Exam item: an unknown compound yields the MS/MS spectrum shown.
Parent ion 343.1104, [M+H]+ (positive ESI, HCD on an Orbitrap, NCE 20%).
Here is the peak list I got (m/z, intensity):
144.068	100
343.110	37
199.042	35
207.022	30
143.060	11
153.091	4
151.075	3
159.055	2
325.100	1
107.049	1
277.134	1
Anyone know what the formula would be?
C18H18N2O3S
Elucidated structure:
CCOc1cc(C)ccc1S(=O)(=O)Nc1cccc2cccnc12
